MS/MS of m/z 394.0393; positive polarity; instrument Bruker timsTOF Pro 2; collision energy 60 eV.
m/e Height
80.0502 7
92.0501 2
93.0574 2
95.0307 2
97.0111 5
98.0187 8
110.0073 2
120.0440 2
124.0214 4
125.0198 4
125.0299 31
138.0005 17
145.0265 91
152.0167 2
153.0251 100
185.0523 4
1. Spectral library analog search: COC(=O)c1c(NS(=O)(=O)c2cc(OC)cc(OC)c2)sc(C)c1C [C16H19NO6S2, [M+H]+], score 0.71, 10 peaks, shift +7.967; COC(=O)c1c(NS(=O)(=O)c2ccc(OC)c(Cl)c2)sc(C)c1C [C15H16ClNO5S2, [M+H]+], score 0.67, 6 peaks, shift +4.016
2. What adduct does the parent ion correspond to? [M+H]+
3. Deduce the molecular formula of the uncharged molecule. C15H14F3NO4S2
4. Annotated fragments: 145.0265 C7H4F3+, 138.0005 C6H4NOS+, 125.0299 C6H7NS+
5. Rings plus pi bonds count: 8
6. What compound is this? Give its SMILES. COC(=O)c1c(NS(=O)(=O)c2ccccc2C(F)(F)F)sc(C)c1C
